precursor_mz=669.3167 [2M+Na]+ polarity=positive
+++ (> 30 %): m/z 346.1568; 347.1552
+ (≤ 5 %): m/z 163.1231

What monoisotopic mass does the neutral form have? 323.1634
State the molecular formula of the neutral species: C19H21N3O2
Annotated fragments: 163.1231 C10H15N2+
RDB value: 11
Putative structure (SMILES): CCNC(=O)c1ccc(C)c(NC(=O)c2ccnc(C3CC3)c2)c1
What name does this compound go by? 2-cyclopropyl-N-[5-(ethylcarbamoyl)-2-methylphenyl]pyridine-4-carboxamide
Instrument: Bruker timsTOF Pro 2
CE: 60 eV
CCS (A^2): 262.3
